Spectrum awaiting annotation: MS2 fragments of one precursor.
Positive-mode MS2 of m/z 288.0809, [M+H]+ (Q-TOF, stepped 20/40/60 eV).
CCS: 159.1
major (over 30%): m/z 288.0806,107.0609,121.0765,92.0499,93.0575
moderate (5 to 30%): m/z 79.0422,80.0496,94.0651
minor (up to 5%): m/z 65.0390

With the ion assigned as [M+H]+, the free molecule has mass 288.0809 - 1.0073 = 287.0736.
At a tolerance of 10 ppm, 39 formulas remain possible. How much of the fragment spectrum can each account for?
C12H7F2N7 +1.8 ppm, 100%
C9H8F3N7O -2.2 ppm, 100%
C14H13N3O2S +2.7 ppm, 100%
C10H13N3O7 -6.0 ppm, 100%
Fragment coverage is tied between C14H13N3O2S and C12H7F2N7; the assignment is C14H13N3O2S (+2.7 ppm, RDBE 10).
Working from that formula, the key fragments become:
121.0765 C7H9N2+, loss of C7H5NO2S
107.0609 C6H7N2+, loss of C8H7NO2S
93.0575 C6H7N+, loss of C8H7N2O2S
92.0499 C6H6N+, loss of C8H8N2O2S
79.0422 C5H5N+, loss of C9H9N2O2S
Structural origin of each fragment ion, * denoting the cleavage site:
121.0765 *N(C)Cc1cccnc1
107.0609 *N(*)Cc1cccnc1
93.0575 *Cc1cccnc1
92.0499 *Cc1cccnc1
So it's CN(Cc1cccnc1)S(=O)(=O)c1ccccc1C#N, which fits C14H13N3O2S.
